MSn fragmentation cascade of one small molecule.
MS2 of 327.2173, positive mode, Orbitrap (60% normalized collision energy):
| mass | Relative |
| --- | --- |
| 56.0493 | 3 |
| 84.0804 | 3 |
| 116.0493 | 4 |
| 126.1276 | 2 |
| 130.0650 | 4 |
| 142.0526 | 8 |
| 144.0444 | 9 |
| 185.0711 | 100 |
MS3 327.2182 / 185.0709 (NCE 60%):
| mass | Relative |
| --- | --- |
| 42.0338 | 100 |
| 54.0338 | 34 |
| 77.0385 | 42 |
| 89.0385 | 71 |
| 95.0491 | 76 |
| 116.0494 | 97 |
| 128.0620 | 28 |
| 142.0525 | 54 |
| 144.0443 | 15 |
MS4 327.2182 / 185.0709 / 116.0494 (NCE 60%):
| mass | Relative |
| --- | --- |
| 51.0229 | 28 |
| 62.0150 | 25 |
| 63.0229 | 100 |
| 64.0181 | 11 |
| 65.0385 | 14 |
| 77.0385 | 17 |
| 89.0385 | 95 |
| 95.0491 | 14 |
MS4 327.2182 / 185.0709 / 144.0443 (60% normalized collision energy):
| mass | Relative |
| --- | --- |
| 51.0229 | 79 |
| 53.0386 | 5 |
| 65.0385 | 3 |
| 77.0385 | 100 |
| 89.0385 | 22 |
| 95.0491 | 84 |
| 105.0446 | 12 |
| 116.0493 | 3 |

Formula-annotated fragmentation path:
C19H27N4O+, minus C8H18N2 gives C11H9N2O+, minus C2H3N gives C9H6NO+
PRECURSOR_TYPE: [M+H]+. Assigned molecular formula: C19H26N4O. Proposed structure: CC(C)N1CCC(NC(=O)c2cn(C)nc2-c2ccccc2)CC1.
